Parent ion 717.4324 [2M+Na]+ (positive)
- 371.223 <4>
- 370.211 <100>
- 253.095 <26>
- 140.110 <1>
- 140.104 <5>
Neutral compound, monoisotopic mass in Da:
347.2209
Which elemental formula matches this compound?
C19H29N3O3
Ion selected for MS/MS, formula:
C38H58N6NaO6+
Which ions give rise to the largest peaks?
253.095 C13H14N2NaO2+; 140.104 C6H15NNaO+
Which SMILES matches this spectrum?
CC(C)C(C)(CO)NC(=O)NC1CCN(C(=O)c2ccccc2)CC1
Instrument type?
Bruker timsTOF Pro 2
CE:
40 eV
CCS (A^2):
266.4
